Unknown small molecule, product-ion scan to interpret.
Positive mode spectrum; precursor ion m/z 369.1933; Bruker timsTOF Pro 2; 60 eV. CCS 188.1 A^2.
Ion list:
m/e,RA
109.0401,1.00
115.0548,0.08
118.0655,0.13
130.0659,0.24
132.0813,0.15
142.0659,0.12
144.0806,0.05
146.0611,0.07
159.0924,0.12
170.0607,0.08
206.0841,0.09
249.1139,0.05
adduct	[M+H]+
precursor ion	C20H25N4O3+
formula	C20H24N4O3
rdbe	11
smiles	Cc1cc(C(=O)NC(Cc2c[nH]c3ccccc23)C(=O)O)nn1C(C)(C)C
